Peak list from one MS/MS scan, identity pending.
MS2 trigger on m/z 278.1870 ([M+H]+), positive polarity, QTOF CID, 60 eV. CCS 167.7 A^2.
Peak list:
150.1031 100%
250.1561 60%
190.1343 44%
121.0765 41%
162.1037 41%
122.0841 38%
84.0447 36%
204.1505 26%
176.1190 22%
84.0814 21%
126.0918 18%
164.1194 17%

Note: [M+H]+ assumed; M = 278.1870 - 1.0073 = 277.1797 Da.
Mass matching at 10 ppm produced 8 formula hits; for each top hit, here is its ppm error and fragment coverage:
C15H23N3O2 +2.5 ppm, 100%
C13H28NO3P -3.5 ppm, 47%
C8H20FN9O +8.1 ppm, 57%
best_formula=C15H23N3O2 ppm_error=+2.5 rdbe=6
Sub-formulas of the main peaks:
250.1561 C13H20N3O2+, loss of ethylene (C2H4)
190.1343 C11H16N3+, loss of C4H8O2
162.1037 C9H12N3+, loss of C6H12O2
150.1031 C8H12N3+, loss of C7H12O2
121.0765 C7H9N2+, loss of C8H15NO2
Substructure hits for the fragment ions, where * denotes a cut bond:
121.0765 *c1cc(C)nc(CC)n1
Everything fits CCOC(=O)C1CCCN(c2cc(C)nc(CC)n2)C1, a C15H23N3O2 molecule.
